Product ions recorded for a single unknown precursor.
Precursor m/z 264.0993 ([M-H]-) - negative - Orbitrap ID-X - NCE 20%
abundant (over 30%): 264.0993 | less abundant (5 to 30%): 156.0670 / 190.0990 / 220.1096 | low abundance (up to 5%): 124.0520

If [M-H]- is correct, the neutral compound is 264.0993 + 1.0073 = 265.1066 Da.
A 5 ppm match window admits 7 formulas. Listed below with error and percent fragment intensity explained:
C12H15N3O4 +1.2 ppm, 100%
C10H17F2N3OS +2.0 ppm, 33%
C9H16FN3O5 -3.1 ppm, 33%
C7H16ClN7O2 +4.4 ppm, 73%
Annotation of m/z 156.0670 as C7H10NO3- requires C12H15N3O4; C7H16ClN7O2 cannot supply it.
Selected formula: C12H15N3O4 (error +1.2 ppm, RDBE 7).
Fragment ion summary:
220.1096 C11H14N3O2-, loss of carbon dioxide (CO2)
190.0990 C10H12N3O-, loss of C2H2O3
156.0670 C7H10NO3-, loss of C5H4N2O
Fragment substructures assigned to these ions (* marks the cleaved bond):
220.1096 *C12COCC1CN(C(=O)c1c[nH]c(C)n1)C2
156.0670 *N1CC2COCC2(C(=O)O)C1
Note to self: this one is Cc1nc(C(=O)N2CC3COCC3(C(=O)O)C2)c[nH]1, C12H15N3O4.
